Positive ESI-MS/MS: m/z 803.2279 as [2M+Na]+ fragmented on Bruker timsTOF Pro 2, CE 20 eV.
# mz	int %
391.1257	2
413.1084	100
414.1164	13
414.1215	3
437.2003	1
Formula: C20H17F3N2O3
Fragments: 413.1084 C20H17F3N2NaO3+
